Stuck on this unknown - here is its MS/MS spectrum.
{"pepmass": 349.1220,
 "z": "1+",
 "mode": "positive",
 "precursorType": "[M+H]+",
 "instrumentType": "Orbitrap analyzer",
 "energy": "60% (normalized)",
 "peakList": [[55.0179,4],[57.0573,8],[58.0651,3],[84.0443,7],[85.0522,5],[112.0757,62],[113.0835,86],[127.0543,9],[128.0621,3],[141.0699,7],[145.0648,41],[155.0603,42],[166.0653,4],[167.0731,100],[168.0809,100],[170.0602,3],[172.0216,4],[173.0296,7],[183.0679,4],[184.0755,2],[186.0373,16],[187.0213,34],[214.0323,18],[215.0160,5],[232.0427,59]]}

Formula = C17H20N2O4S
Smiles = COCCCNC(=O)C(C)N1c2cccc3cccc(c23)S1(=O)=O
